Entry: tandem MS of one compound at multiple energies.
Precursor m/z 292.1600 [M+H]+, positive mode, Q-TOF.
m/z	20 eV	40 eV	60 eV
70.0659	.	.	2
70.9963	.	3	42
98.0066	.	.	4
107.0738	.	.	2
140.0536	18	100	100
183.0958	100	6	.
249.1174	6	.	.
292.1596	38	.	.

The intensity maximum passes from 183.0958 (C9H15N2S+) at low energy to 140.0536 (C7H10NS+) at high energy.
Question: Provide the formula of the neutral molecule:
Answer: C14H21N5S
Question: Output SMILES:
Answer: CC(C)c1nc(CN(C)Cc2nnc3n2CCC3)cs1
